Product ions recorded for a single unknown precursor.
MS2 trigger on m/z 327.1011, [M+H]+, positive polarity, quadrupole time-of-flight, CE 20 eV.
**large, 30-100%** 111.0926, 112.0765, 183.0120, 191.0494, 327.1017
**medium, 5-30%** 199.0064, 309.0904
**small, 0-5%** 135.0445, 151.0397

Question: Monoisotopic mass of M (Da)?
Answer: 326.0936
Question: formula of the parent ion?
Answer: C14H19N2O5S+
Question: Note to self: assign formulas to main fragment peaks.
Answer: 309.0904 C14H17N2O4S+; 199.0064 C8H7O4S+; 183.0120 C8H7O3S+; 135.0445 C8H7O2+; 112.0765 C6H10NO+; 111.0926 C6H11N2+
Question: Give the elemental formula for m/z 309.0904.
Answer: C14H17N2O4S+
Question: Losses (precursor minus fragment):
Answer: H2O (water) to 309.0904
Question: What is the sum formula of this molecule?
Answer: C14H18N2O5S
Question: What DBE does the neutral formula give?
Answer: 7
Question: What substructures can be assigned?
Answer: lactam, sulfonamide, benzene ring
Question: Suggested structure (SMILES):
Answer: O=C1CCCN1CCNS(=O)(=O)c1ccc2c(c1)OCCO2
